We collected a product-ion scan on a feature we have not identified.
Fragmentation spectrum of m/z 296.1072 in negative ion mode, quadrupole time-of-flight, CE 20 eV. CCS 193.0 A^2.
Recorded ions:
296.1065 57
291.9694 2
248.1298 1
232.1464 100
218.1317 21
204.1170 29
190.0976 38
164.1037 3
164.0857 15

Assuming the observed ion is [M-H]-, M is 296.1072 + 1.0073 = 297.1145 Da.
A 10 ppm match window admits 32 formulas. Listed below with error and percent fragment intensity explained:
C13H19N3O3S -0.8 ppm, 99%
C10H20FN3O4S -4.6 ppm, 80%
C11H24NO4PS -6.4 ppm, 97%
C12H24ClNO3S -7.0 ppm, 79%
C9H18F2N5O2P -7.2 ppm, 51%
Parsimony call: C13H19N3O3S (-0.8 ppm, RDBE 6) beats C11H24NO4PS, which covers the fragments equally but needs more heteroatom kinds.
Main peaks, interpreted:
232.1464 C13H18N3O-, loss of sulfur dioxide (O2S)
218.1317 C12H16N3O-, loss of CH2O2S
190.0976 C10H12N3O-, loss of C3H6O2S
Substructures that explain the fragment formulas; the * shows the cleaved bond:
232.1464 *CC(NC(=O)c1cnn(C2CCC2)c1)C(*)(C)C
218.1317 *C(NC(=O)c1cnn(C2CCC2)c1)C(*)(C)C
190.0976 *CC(*)NC(=O)c1cnn(C2CCC2)c1
The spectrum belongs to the C13H19N3O3S compound CC1(C)C(NC(=O)c2cnn(C3CCC3)c2)CS1(=O)=O.
